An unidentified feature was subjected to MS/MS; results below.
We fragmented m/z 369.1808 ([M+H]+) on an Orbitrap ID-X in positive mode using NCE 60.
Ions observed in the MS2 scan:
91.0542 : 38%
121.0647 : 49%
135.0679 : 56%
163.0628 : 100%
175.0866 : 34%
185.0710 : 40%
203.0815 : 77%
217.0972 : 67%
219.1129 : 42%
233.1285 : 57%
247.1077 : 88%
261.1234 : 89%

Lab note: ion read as [M+H]+, so M = 369.1808 - 1.0073 = 368.1735 Da.
5 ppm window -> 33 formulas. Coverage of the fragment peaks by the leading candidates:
C21H24N2O4 -0.2 ppm, 100%
C16H25ClN6O2 +2.1 ppm, 95%
C15H25N6O3P +2.6 ppm, 100%
C18H25FN2O5 -3.3 ppm, 95%
C14H21FN8O3 +4.0 ppm, 100%
Rather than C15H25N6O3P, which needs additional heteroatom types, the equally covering C21H24N2O4 is selected (-0.2 ppm, RDBE 11).
Fragment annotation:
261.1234 C14H17N2O3+, loss of C7H8O
247.1077 C13H15N2O3+, loss of C8H10O
217.0972 C12H13N2O2+, loss of C9H12O2
203.0815 C11H11N2O2+, loss of C10H14O2
163.0628 C9H9NO2+, loss of C12H16NO2
Substructures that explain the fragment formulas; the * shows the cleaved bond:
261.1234 *CC(=O)Nc1ccc(N2CCCCC2=O)c(OC)c1
247.1077 *C(=O)Nc1ccc(N2CCCCC2=O)c(OC)c1
217.0972 *Nc1ccc(N2CCCCC2=O)c(OC)c1
203.0815 *Nc1ccc(N2CCCCC2=O)c(O*)c1
The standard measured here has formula C21H24N2O4 and structure O(CC(=O)Nc1ccc(N2CCCCC2=O)c(OC)c1)c1cccc(C)c1.
